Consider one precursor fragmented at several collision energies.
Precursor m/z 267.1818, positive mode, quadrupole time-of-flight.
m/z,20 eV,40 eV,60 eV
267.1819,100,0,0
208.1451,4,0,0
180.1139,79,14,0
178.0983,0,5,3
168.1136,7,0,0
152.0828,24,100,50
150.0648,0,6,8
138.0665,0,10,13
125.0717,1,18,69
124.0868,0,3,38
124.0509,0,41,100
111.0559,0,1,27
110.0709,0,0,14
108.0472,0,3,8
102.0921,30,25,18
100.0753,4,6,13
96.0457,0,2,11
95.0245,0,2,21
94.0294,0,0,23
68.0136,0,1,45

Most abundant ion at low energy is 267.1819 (C13H23N4O2+); at high energy it is 124.0509 (C5H6N3O+).
Which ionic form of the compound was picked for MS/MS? [M+H]+. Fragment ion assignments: 180.1139 C9H14N3O+, 152.0828 C7H10N3O+, 138.0665 C6H8N3O+, 125.0717 C6H9N2O+, 124.0868 C6H10N3+, 124.0509 C5H6N3O+, 111.0559 C5H7N2O+, 110.0709 C5H8N3+. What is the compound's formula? C13H22N4O2. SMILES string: C1CN(c2cc(OCC)ncn2)CCCN1CCO. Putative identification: 2-[4-(6-ethoxypyrimidin-4-yl)-1,4-diazepan-1-yl]ethan-1-ol.
